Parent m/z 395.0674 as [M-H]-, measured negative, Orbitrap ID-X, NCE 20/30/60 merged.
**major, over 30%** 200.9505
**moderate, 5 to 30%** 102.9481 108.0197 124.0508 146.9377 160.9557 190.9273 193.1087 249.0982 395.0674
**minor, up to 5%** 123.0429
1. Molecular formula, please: C17H18Cl2N4O3
2. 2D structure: CC(=O)Nc1cnn(C2CCN(C(=O)COc3ccc(Cl)cc3Cl)C2)c1
